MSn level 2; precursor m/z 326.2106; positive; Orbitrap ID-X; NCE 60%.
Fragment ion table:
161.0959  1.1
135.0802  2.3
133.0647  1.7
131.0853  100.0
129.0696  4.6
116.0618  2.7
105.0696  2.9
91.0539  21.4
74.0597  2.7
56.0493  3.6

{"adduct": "[M+H]+", "formula": "C21H27NO2", "smiles": "CCc1ccccc1OCC(O)CNC1CCCc2ccccc21"}
